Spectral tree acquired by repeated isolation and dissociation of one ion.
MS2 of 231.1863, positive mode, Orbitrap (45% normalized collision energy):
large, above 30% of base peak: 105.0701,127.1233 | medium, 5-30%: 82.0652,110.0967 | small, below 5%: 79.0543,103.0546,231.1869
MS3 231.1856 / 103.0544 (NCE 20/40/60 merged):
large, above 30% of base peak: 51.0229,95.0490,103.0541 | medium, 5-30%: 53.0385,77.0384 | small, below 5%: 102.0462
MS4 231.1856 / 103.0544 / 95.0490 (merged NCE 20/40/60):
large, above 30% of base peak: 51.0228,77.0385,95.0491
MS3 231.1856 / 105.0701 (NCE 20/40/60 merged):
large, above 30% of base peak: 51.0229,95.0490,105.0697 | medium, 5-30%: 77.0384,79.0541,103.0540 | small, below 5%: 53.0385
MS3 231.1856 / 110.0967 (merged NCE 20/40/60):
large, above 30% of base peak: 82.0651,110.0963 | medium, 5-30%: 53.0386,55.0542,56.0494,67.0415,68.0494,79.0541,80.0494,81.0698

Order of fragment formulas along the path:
C15H23N2+, minus C7H16N2 gives C8H7+
C15H23N2+, minus C7H14N2 gives C8H9+
C15H23N2+, minus C8H11N gives C7H12N+
Question: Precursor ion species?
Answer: [M+H]+
Question: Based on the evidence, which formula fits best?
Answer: C15H22N2
Question: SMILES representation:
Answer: CC(NC1CN2CCC1CC2)c1ccccc1
